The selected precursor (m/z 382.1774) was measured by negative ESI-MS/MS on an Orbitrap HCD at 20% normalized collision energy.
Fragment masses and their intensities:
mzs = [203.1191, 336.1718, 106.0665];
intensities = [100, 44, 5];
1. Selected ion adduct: [M+HCOO]-
2. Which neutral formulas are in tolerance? C11H25FN7O2P (+0.2 ppm), C20H23N3O2 (+0.5 ppm), C15H26F3N3S (-2.2 ppm), C17H27ClF3N (+2.3 ppm), C17H24FN3O3 (-2.9 ppm); 16 CHNOPSFCl formulas within 5 ppm
3. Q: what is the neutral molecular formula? C20H23N3O2
4. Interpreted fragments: 336.1718 C20H22N3O2-; 203.1191 C12H15N2O-; 106.0665 C7H8N-
5. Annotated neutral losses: CH2O2 (formic acid from the adduct) to 336.1718
6. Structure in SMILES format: CCC(=O)N1CCCc2ccc(NC(=O)Nc3cccc(C)c3)cc21
